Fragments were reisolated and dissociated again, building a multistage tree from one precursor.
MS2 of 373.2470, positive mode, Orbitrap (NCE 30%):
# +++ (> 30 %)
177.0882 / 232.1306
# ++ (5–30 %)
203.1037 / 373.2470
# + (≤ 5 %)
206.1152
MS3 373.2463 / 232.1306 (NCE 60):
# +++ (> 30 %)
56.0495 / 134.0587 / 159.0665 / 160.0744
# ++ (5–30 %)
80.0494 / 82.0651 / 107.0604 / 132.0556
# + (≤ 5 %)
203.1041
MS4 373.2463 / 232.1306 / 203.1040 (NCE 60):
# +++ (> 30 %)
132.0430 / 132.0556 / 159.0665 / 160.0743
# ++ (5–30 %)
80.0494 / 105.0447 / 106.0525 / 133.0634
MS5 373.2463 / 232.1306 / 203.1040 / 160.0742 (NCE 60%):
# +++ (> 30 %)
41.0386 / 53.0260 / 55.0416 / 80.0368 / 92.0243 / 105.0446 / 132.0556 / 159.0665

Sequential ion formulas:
C18H29N8O+, minus C8H15NO gives C10H14N7+, minus CH3N gives C9H11N6+, minus CH3N2 gives C8H8N4+
Adduct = [M+H]+
Formula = C18H28N8O
Smiles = CC1CCC(NC(=O)CN2CCN(c3ncnc4c3nnn4C)CC2)CC1
